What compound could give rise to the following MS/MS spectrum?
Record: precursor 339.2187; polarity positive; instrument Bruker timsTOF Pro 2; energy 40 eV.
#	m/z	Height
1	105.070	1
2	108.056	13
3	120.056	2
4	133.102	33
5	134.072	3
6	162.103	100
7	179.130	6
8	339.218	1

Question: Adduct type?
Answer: [M+H]+
Question: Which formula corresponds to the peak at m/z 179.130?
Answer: C9H15N4+
Question: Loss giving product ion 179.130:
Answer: C11H12O
Question: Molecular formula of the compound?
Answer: C20H26N4O
Question: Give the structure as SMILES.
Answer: Cc1cc(C)c(CC(=O)NCC2CCCN2c2cccnn2)c(C)c1
Question: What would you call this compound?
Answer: N-{[1-(pyridazin-3-yl)pyrrolidin-2-yl]methyl}-2-(2,4,6-trimethylphenyl)acetamide
